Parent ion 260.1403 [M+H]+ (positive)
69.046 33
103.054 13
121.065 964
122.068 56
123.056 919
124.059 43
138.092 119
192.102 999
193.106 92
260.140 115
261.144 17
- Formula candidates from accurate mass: C7H17N9S (+1.0 ppm), C6H19ClFN7O (+2.5 ppm), C12H22NO3P (-2.7 ppm), C14H17N3O2 (+3.7 ppm), C8H19F2N3O4 (-5.2 ppm); 13 CHNOPSFCl formulas within 10 ppm
- Which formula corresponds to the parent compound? C14H17N3O2
- Assigned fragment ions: 192.102 C11H14NO2+, 138.092 C8H12NO+, 123.056 C6H7N2O+, 121.065 C8H9O+, 69.046 C3H5N2+
- Annotated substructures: amide, phenol, benzene ring, pyrazole
- Report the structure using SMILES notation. O=C(CCn1cccn1)NCCc1ccc(O)cc1
- Which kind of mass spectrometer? Bruker timsTOF Pro 2
- CE: 20 eV
